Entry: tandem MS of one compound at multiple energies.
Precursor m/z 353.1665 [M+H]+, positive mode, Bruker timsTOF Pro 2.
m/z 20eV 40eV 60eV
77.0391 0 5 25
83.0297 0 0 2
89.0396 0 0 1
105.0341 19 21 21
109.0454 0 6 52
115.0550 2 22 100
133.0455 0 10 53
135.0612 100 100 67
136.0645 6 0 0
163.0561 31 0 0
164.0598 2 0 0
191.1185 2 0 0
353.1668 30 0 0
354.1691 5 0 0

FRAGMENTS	163.0561 C10H8FO+; 135.0612 C9H8F+; 133.0455 C9H6F+; 109.0454 C7H6F+; 77.0391 C6H5+
FORMULA	C21H21FN2O2
SMILES	O=C(c1ccccc1)N1CCN(C(=O)C2(c3ccc(F)cc3)CC2)CC1
NAME	1-benzoyl-4-[1-(4-fluorophenyl)cyclopropanecarbonyl]piperazine
